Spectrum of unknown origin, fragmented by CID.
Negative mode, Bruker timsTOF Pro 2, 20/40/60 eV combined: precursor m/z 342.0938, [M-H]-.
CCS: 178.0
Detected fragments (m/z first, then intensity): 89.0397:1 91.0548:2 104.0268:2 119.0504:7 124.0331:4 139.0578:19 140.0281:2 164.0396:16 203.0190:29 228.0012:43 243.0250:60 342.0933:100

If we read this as [M-H]-, the neutral should be 342.0938 + 1.0073 = 343.1011 Da.
76 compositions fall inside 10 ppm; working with C14H18FN3O4S (+2.5 ppm; RDBE 7).
Diagnostic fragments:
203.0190 C8H8FO3S-, loss of C6H9N3O
119.0504 C8H7O-, loss of C6H10FN3O3S
Matched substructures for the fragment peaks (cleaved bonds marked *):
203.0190 *S(=O)(=O)c1ccc(OC)c(F)c1C
119.0504 *c1ccc(OC)c(*)c1C
Verdict: COc1ccc(S(=O)(=O)Nc2nnc(C(C)(C)C)o2)c(C)c1F (formula C14H18FN3O4S).
